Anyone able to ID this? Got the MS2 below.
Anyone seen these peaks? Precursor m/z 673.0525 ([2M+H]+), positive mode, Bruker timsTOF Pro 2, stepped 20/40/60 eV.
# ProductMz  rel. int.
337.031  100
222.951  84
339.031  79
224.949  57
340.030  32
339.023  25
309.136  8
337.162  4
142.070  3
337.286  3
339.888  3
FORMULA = C13H13BrN4O2
SMILES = CNC(=O)C1CN(C(=O)c2cnn3cccc(Br)c23)C1
